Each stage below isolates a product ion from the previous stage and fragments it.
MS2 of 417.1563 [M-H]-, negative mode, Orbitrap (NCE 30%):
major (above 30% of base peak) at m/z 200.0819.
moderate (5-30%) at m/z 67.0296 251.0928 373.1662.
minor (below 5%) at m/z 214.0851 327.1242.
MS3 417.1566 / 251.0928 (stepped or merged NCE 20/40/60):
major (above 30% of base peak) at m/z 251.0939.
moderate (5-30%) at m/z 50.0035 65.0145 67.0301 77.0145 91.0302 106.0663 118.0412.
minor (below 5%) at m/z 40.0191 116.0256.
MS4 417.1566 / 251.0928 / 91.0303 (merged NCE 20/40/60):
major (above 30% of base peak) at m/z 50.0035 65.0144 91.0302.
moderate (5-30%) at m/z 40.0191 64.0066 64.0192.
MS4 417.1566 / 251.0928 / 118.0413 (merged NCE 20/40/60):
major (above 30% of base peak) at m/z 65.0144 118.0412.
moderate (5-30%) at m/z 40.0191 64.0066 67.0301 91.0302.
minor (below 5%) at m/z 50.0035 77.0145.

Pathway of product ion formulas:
C23H21N4O4-, minus C9H10O3 gives C14H11N4O-, minus C8H7NO gives C6H4N3-
{"formula": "C23H22N4O4", "smiles": "CCOc1ccccc1C1C=C(C(=O)O)Nc2c(C(=O)Nc3cccc(C)c3)cnn21"}
